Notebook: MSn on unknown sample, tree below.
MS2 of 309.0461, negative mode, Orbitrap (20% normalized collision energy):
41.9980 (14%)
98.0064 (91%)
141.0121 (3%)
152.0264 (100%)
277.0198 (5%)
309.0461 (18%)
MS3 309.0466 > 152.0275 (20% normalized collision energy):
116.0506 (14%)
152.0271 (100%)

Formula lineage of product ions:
C14H14ClN2O2S- -(C6H7NO2S)-> C8H7ClN-
Q: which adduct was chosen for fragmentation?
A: [M-H]-
Q: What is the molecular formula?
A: C14H15ClN2O2S
Q: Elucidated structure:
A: COC(CNC(=O)Nc1cccs1)c1ccccc1Cl
